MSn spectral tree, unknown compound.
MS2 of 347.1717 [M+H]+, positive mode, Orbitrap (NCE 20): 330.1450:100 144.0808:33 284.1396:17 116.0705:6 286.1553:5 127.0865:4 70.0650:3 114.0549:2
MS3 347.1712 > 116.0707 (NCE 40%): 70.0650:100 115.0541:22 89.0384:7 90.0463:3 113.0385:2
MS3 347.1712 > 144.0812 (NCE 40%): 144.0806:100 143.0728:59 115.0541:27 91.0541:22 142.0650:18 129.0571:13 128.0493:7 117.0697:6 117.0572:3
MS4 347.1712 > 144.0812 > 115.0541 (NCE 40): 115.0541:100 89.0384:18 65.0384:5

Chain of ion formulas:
C17H23N4O4+ -(C12H13N3O2)-> C5H10NO2+
C17H23N4O4+ -(C7H13N3O4)-> C10H10N+ -(CH3N)-> C9H7+
1. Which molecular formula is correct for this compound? C17H22N4O4
2. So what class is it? Organic acids and derivatives > Carboxylic acids and derivatives > Amino acids, peptides, and analogues
3. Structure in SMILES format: Cc1cccc2c1ccn2CC(=O)NC(CCCNC(N)=O)C(=O)O
